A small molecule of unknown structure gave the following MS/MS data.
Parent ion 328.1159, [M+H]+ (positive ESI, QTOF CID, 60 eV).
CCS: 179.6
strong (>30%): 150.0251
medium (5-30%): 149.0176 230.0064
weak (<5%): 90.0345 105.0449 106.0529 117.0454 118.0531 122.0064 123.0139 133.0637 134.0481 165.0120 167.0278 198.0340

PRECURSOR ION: C14H22N3O2S2+
FORMULA: C14H21N3O2S2
SMILES: CCCn1c(SC(C)CC)nc2cc(S(N)(=O)=O)ccc21
